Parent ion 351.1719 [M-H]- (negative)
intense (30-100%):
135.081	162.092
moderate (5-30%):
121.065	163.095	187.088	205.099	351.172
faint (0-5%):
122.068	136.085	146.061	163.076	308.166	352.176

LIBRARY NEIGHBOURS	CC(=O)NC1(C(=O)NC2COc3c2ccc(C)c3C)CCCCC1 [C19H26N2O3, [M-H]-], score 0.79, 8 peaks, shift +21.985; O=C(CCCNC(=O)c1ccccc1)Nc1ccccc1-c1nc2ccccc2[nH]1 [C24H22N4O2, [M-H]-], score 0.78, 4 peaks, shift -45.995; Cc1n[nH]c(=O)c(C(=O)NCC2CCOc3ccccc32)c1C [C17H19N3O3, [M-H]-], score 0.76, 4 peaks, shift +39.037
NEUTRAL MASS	352.1787
FORMULA	C21H24N2O3
SMILES	c1(C)c(C)ccc2c1OCC2NC(=O)c1cc2c([nH]c1=O)CCCCC2
INSTRUMENT	Bruker timsTOF Pro 2
COLLISION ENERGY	40 eV
CCS	198.6
